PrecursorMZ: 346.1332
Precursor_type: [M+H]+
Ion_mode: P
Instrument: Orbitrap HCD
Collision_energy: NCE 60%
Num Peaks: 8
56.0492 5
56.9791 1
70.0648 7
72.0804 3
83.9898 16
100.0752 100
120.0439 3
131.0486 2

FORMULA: C16H19N5O2S
FRAGMENTS: 100.0752 C5H10NO+, 70.0648 C4H8N+, 56.0492 C3H6N+
SMILES: CCOc1ccccc1-c1nn2c(CN3CCOCC3)nnc2s1
NAME: 6-(2-ethoxyphenyl)-3-(morpholin-4-ylmethyl)[1,2,4]triazolo[3,4-b][1,3,4]thiadiazole
